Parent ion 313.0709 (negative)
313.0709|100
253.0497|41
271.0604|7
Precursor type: [M-H]-. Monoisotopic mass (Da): 314.0790. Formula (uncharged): C17H14O6. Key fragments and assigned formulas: 271.0604 C15H11O5-, 253.0497 C15H9O4-. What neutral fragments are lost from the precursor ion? C2H2O (ketene) to 271.0604; C2H4O2 (acetic acid) to 253.0497. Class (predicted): Phenylpropanoids and polyketides > Flavonoids. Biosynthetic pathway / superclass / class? Shikimates and Phenylpropanoids / Flavonoids. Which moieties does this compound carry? ester; ketone; phenol; benzene ring. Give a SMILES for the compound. CC(=O)OC1C(=O)c2c(O)cc(O)cc2OC1c1ccccc1. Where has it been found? Populus yunnanensis, Populus tristis, Populus trichocarpa, Populus szechuanica, among others. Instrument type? Orbitrap ID-X. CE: NCE 20.
